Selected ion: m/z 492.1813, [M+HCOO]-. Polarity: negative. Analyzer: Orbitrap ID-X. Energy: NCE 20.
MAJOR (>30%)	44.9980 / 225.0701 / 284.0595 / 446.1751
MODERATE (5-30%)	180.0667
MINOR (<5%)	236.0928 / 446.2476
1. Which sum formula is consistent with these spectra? C22H29N3O5S
2. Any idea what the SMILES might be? COc1cc(OC)cc(C(=O)NCCCS(=O)(=O)N2CCN(c3ccccc3)CC2)c1
